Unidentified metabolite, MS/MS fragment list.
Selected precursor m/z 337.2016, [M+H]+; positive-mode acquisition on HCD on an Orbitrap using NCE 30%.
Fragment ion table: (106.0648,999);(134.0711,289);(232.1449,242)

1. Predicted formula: C20H24N4O
2. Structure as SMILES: c1cccc(CCn2c(NC(=O)C(CC)CC)nc3ccccc32)n1
